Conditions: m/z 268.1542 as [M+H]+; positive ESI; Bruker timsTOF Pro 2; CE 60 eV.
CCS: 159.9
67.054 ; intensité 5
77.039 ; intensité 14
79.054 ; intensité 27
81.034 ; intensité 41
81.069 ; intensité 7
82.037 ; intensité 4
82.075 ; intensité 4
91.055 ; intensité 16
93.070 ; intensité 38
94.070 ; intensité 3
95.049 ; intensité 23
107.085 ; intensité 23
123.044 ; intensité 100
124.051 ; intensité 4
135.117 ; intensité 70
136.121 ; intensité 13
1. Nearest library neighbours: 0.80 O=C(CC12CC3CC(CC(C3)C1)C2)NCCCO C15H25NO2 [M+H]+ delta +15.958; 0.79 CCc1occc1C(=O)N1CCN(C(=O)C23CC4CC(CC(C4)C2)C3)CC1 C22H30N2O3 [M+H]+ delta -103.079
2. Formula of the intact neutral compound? C14H21NO4
3. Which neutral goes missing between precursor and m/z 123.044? C7H15NO2
4. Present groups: ester; amide; furan
5. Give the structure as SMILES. CCOC(=O)C(C)(C)N(C)C(=O)c1cc(C)oc1C
